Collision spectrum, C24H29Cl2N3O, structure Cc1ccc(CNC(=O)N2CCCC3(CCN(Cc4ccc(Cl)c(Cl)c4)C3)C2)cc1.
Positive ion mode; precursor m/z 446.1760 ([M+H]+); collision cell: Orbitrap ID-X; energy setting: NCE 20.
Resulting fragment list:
{"peakList": [[105.070, 100], [158.976, 2], [325.087, 9], [340.098, 16], [342.114, 5], [446.177, 73]]}
